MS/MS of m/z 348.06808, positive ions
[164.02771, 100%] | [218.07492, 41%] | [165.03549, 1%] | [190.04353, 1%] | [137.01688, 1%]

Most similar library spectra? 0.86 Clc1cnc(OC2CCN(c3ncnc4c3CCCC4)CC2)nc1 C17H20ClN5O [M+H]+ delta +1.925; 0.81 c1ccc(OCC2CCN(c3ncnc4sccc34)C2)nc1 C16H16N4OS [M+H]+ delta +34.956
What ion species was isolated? [M+H]+
So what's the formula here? C15H14ClN5OS
Precursor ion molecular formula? C15H15ClN5OS+
Top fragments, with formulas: 218.07492 C11H12N3S+, 164.02771 C7H6N3S+
What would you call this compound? 5-chloro-2-[(1-{[1,3]thiazolo[4,5-c]pyridin-2-yl}piperidin-4-yl)oxy]pyrimidine
Inferred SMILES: Clc1cnc(OC2CCN(c3nc4cnccc4s3)CC2)nc1
Instrument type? Orbitrap ID-X
Collision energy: NCE 60
